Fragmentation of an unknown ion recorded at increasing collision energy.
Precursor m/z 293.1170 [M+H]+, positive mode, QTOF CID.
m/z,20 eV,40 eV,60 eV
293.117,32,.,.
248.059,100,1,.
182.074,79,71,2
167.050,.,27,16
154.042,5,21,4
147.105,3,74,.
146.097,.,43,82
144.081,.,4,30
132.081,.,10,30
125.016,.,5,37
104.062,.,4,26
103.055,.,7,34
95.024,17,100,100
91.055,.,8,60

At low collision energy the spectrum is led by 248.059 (C12H11ClN3O+); at high energy, 95.024 (C4H3N2O+) takes over.
fragments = 248.059 C12H11ClN3O+; 182.074 C10H13ClN+; 154.042 C8H9ClN+; 147.105 C10H13N+; 146.097 C10H12N+; 144.081 C10H10N+; 132.081 C9H10N+; 125.016 C7H6Cl+
formula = C14H17ClN4O
smiles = CN(C)CC(NC(=O)c1cc[nH]n1)c1ccc(Cl)cc1
